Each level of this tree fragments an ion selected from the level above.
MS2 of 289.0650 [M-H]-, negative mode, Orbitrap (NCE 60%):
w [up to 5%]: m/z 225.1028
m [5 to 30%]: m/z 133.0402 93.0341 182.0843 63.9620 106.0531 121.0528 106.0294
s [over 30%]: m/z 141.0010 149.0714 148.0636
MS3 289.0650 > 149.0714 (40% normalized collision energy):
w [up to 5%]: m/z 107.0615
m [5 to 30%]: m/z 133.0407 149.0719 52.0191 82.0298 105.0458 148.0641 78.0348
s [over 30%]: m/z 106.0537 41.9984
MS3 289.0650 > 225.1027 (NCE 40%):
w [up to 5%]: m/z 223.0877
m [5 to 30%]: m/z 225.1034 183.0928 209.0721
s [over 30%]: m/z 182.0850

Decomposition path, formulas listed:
C14H13N2O3S- -(C6H4O2S)-> C8H9N2O-
1. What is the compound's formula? C14H14N2O3S
2. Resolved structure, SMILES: CC(=O)Nc1ccc(NS(=O)(=O)c2ccccc2)cc1
